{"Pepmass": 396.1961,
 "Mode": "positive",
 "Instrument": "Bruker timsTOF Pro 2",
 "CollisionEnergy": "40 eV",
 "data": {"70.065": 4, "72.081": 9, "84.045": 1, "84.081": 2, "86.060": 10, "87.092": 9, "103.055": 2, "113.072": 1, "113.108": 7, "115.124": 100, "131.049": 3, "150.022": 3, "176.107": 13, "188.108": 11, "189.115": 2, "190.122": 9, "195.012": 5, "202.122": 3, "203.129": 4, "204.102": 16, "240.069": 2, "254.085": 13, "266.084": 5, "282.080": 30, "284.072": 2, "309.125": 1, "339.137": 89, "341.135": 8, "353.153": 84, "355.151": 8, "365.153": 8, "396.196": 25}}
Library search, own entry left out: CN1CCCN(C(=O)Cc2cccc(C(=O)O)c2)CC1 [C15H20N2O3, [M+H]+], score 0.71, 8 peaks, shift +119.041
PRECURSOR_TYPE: [M+H]+
Calc. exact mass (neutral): 395.1879
Candidate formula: C19H29N3O4S
Which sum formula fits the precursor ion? C19H30N3O4S+
Write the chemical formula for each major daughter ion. 353.153 C17H25N2O4S+, 339.137 C16H23N2O4S+, 115.124 C6H15N2+
Structural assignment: CN1CCCN(C(=O)CCc2ccc(S(=O)(=O)N3CCOCC3)cc2)CC1
Putative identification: 1-(4-methyl-1,4-diazepan-1-yl)-3-[4-(morpholine-4-sulfonyl)phenyl]propan-1-one
